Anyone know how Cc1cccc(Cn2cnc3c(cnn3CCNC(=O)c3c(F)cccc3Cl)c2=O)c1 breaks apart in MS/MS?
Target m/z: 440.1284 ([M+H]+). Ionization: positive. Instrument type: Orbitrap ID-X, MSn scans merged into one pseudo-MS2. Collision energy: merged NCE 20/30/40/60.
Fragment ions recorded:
74.0150 <124>,
105.0697 <253> = C8H9+,
108.9838 <276> = C6H2Cl+,
156.9851 <999> = C7H3ClFO+,
156.9959 <289>,
200.0273 <977> = C9H8ClFNO+,
267.1242 <113> = C15H15N4O+,
440.1277 <202> = C22H20ClFN5O2+
